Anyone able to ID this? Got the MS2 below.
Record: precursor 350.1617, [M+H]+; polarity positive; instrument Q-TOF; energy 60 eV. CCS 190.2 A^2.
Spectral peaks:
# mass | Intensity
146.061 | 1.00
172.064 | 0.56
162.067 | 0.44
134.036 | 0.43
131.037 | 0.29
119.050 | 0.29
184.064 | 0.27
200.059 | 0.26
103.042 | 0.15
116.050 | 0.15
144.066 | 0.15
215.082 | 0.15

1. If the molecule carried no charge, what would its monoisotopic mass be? 349.1539
2. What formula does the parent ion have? C19H20N5O2+
3. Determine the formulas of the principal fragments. 200.059 C9H6N5O+, 184.064 C9H6N5+, 172.064 C8H6N5+, 162.067 C8H8N3O+, 134.036 C6H4N3O+
4. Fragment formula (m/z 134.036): C6H4N3O+
5. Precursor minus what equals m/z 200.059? C10H14O
6. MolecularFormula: C19H19N5O2
7. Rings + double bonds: 13
8. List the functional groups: amide; methoxy; benzene ring; pyrazole; pyrimidine
9. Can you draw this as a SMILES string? COc1ccc(-n2nc(C(=O)Nc3cnc(C4CC4)nc3)cc2C)cc1
10. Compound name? N-(2-cyclopropylpyrimidin-5-yl)-1-(4-methoxyphenyl)-5-methyl-1H-pyrazole-3-carboxamide
